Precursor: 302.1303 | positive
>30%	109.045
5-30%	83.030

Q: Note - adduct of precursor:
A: [M+H]+
Q: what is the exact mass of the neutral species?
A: 301.1227
Q: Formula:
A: C16H16FN3O2
Q: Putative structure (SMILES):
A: CN(Cc1ccccc1F)C(=O)c1cc(=O)[nH]c(C2CC2)n1
Q: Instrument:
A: Bruker timsTOF Pro 2
Q: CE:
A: 40 eV
Q: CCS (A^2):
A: 170.5
